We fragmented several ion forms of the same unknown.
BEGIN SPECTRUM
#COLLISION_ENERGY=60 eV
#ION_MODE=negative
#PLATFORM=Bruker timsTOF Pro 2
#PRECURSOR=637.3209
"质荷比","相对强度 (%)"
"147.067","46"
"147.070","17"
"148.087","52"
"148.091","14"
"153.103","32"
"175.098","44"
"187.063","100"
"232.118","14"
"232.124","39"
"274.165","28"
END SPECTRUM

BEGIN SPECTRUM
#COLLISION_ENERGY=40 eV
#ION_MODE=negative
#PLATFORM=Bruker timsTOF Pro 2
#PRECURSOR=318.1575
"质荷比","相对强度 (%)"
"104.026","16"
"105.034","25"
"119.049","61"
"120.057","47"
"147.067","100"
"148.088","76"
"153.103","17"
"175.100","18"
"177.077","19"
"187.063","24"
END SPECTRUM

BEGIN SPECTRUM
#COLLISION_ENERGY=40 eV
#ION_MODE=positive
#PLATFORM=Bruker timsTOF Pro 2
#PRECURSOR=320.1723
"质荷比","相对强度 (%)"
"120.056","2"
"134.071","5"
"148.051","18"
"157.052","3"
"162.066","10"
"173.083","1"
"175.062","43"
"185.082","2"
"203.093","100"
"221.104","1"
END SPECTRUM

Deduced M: 319.1641 from 637.3209 as [2M-H]-, 319.1648 from 318.1575 as [M-H]-, 319.1650 from 320.1723 as [M+H]+.
formula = C15H21N5O3
fragments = from the [2M-H]- precursor, 187.063 C9H7N4O-; 148.087 C8H10N3-
smiles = CCCN(CC(=O)O)C(=O)c1cn(C)nc1-c1cnn(CC)c1
